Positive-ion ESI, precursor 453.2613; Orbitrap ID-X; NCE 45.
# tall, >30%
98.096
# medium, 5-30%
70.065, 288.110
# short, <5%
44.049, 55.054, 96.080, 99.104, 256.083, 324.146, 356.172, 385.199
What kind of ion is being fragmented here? [M+H]+. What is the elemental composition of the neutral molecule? C24H32N6O3. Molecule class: Imidazopyrimidines / Purines and purine derivatives. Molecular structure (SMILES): COc1cc(OC2CCN(C)CC2)ccc1Nc1ncc2c(n1)n(C1CCCC1)c(=O)n2C.
